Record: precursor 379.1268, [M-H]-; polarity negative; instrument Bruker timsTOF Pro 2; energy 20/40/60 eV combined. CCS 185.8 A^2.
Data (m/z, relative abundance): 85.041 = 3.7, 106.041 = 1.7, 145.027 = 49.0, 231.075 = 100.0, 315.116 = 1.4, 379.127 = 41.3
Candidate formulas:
C17H24N4O2S2 (0.0 ppm), C19H19F3N2O3 (-1.8 ppm), C24H25ClS (-6.5 ppm), C10H25ClN4O9 (+8.1 ppm), C13H22ClFN6O4 (-9.0 ppm); 131 CHNOPSFCl formulas within 10 ppm
Which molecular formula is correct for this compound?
C19H19F3N2O3
Detected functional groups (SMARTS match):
amide, methoxy, benzene ring, trifluoromethyl
Molecular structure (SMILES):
COc1ccc(CC(=O)NCCNC(=O)c2ccc(C(F)(F)F)cc2)cc1
Record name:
2-(4-methoxyphenyl)-N-(2-{[4-(trifluoromethyl)phenyl]formamido}ethyl)acetamide
